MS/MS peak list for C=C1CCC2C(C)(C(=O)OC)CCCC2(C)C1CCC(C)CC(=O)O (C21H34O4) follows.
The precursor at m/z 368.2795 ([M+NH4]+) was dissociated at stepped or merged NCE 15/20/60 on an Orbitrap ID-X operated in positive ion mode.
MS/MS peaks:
intense: m/z 121.101 [C9H13+]	273.221 [C19H29O+]	291.232 [C19H31O2+]	301.216 [C20H29O2+]	351.253 [C21H35O4+]
moderate: m/z 55.054 [C4H7+]	69.070 [C5H9+]	81.070 [C6H9+]	83.085 [C6H11+]	93.070 [C7H9+]	95.085 [C7H11+]	105.070 [C8H9+]	107.085 [C8H11+]	109.101 [C8H13+]	119.085 [C9H11+]	133.101 [C10H13+]	135.117 [C10H15+]	147.117 [C11H15+]	149.132 [C11H17+]	333.243 [C21H33O3+]
